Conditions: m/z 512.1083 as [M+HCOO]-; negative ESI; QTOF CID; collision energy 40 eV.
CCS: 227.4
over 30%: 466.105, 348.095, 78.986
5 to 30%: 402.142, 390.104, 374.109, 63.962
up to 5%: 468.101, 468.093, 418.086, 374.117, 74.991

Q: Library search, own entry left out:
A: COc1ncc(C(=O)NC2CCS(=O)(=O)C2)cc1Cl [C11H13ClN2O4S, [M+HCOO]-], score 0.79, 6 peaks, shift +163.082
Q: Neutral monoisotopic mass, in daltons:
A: 467.1104
Q: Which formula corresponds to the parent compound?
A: C21H26ClN3O3S2
Q: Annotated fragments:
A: 466.105 C21H25ClN3O3S2-; 374.109 C19H21ClN3OS-; 78.986 CH3O2S-
Q: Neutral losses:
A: CH2O2 (formic acid from the adduct) to 466.105
Q: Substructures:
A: amide; sulfone; tertiary amine; benzene ring; piperazine; thiophene; aryl chloride
Q: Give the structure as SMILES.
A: O=C(CN1CCN(Cc2ccc(-c3ccccc3Cl)s2)CC1)NC1CCS(=O)(=O)C1
Q: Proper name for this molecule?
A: 2-(4-{[5-(2-chlorophenyl)thiophen-2-yl]methyl}piperazin-1-yl)-N-(1,1-dioxo-1lambda6-thiolan-3-yl)acetamide
